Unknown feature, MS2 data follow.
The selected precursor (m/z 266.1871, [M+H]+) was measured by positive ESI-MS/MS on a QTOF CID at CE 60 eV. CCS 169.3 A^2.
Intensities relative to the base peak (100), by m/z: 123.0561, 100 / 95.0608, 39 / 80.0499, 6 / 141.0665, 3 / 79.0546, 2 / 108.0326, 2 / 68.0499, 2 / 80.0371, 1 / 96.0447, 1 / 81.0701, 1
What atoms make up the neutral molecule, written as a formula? C14H23N3O2. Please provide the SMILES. CCc1nc(C(=O)NCC2CCOC2C(C)C)c[nH]1.
